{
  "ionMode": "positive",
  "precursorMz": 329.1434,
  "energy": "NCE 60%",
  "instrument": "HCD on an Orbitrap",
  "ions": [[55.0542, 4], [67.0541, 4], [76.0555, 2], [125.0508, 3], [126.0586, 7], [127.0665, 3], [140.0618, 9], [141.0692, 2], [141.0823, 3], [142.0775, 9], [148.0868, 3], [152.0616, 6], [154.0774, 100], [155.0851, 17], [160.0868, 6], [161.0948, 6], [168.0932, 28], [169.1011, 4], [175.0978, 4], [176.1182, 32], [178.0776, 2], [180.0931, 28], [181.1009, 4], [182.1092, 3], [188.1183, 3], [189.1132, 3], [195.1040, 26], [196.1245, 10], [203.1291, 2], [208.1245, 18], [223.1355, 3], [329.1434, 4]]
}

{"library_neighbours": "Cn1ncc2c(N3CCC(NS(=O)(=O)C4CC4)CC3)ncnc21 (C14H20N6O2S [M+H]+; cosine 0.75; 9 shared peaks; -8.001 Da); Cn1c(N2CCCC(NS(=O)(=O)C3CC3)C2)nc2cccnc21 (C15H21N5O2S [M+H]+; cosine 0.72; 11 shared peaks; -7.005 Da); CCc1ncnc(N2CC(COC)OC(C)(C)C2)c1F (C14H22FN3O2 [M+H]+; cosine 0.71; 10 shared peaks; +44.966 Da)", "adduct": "[M+H]+", "formula": "C14H21FN4O2S", "name": "N-[1-(6-ethyl-5-fluoropyrimidin-4-yl)piperidin-4-yl]cyclopropanesulfonamide", "smiles": "CCc1ncnc(N2CCC(NS(=O)(=O)C3CC3)CC2)c1F"}
